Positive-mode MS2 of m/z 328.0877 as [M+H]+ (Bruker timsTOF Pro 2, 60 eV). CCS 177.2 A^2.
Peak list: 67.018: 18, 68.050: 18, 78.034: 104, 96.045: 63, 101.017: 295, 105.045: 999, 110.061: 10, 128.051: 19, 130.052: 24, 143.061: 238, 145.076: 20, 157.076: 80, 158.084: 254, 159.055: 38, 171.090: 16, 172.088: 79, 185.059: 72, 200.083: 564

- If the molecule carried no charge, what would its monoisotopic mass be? 327.0790
- Can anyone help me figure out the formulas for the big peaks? 200.083 C11H10N3O+; 172.088 C10H10N3+; 105.045 C6H5N2+; 101.017 C3H5N2S+; 78.034 C5H4N+
- m/z 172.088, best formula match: C10H10N3+
- Formula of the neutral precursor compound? C15H13N5O2S
- Structure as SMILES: Cc1nc(-c2cccnc2)[nH]c(=O)c1CC(=O)Nc1nccs1
